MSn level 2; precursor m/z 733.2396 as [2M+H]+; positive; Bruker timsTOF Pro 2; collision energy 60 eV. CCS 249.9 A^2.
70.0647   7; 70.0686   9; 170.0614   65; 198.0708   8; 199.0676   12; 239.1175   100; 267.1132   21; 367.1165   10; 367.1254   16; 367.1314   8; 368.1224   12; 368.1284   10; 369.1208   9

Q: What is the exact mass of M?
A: 366.1150
Q: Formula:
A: C19H18N4O2S
Q: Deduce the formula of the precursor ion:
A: C38H37N8O4S2+
Q: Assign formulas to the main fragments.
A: 198.0708 C8H12N3OS+; 170.0614 C11H8NO+; 70.0647 C4H8N+
Q: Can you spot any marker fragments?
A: 70.0647 = pyrrolinium (proline/pyrrolidine immonium)
Q: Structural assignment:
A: O=C(Nc1nccs1)C1CCCN1C(=O)Cc1cnc2ccccc2c1
